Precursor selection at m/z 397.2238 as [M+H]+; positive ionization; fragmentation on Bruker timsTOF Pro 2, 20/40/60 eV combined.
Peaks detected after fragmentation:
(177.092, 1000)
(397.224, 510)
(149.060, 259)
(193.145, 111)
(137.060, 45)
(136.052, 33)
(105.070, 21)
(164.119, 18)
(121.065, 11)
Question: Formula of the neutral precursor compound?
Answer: C22H28N4O3
Question: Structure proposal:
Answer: C1(c2nc(C3CCCN(C(=O)C(C)(C)c4ccc5c(c4)OCCO5)C3)n[nH]2)CC1
